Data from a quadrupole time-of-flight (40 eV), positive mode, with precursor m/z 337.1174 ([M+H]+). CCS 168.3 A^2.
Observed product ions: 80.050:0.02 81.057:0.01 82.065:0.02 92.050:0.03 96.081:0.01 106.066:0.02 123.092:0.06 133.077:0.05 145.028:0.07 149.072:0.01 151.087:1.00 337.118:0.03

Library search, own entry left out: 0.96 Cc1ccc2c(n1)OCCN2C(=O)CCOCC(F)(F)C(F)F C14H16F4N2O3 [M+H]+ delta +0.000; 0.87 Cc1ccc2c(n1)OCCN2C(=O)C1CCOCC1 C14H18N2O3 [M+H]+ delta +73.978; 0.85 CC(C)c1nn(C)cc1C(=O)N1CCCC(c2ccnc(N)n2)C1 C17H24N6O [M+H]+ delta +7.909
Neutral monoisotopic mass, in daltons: 336.1097
What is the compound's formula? C14H16F4N2O3
Annotate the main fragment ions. 145.028 C4H5F4O+; 133.077 C8H9N2+; 92.050 C6H6N+
Canonical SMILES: Cc1cnc2c(c1)N(C(=O)CCOCC(F)(F)C(F)F)CCO2
What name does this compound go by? 1-{7-methyl-1H,2H,3H-pyrido[2,3-b][1,4]oxazin-1-yl}-3-(2,2,3,3-tetrafluoropropoxy)propan-1-one
